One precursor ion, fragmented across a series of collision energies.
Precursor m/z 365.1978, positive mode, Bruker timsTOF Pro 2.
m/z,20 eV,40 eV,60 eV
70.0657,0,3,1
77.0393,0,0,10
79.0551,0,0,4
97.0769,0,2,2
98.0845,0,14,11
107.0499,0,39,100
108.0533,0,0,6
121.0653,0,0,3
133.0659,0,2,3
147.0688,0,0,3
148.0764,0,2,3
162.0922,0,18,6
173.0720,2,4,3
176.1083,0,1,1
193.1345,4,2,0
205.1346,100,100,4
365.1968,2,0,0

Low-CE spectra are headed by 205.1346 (C12H17N2O+); high-CE spectra are headed by 107.0499 (C7H7O+).
Q: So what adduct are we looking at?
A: [M+H]+
Q: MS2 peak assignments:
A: 205.1346 C12H17N2O+, 162.0922 C10H12NO+, 107.0499 C7H7O+, 98.0845 C5H10N2+
Q: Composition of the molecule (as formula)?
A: C21H24N4O2
Q: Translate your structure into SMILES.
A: O=c1[nH]c(CCN2CCN(Cc3cccc(O)c3)CC2)nc2ccccc12
